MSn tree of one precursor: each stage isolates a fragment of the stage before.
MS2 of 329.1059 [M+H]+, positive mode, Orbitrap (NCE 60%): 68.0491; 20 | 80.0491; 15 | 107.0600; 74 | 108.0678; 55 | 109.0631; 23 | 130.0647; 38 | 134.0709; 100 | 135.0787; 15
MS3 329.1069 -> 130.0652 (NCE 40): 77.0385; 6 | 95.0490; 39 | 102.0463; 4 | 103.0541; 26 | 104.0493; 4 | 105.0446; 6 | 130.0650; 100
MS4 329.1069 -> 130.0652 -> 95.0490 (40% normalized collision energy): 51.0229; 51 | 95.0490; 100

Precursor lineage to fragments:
C16H17N4O2S+ -(C7H9N3O2S)-> C9H8N+
{"formula": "C16H16N4O2S", "smiles": "Cn1ccc2cccc(S(=O)(=O)Nc3cnc(C4CC4)nc3)c21"}
